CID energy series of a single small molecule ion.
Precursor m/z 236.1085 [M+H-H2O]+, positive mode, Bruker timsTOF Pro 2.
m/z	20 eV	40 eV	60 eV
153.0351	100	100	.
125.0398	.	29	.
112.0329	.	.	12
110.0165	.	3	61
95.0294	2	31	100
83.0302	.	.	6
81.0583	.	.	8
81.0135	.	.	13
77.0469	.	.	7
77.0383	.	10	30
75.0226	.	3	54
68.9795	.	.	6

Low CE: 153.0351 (C8H6FO2+) most intense. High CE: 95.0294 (C6H4F+) most intense.
- Key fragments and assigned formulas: 153.0351 C8H6FO2+, 112.0329 C6H5FO+, 110.0165 C6H3FO+, 95.0294 C6H4F+, 81.0135 C5H2F+, 77.0383 C6H5+, 75.0226 C6H3+
- Which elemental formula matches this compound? C13H16FNO3
- What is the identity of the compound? 3-fluoro-4-methoxy-N-[(1r,3s)-3-hydroxy-3-methylcyclobutyl]benzamide
- Structure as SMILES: COc1ccc(C(=O)NC2CC(C)(O)C2)cc1F
